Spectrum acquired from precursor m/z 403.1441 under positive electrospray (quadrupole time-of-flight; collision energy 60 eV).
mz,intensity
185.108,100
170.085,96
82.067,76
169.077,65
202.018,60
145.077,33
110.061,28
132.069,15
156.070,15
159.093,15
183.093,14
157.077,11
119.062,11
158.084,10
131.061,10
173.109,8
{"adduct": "[M+H]+", "neutral_mass": "402.1362", "precursor_ion": "C19H23N4O4S+", "formula": "C19H22N4O4S", "smiles": "CN(C)S(=O)(=O)c1cc(C(=O)N2CCCC(c3nc4ccccc4[nH]3)C2)co1"}
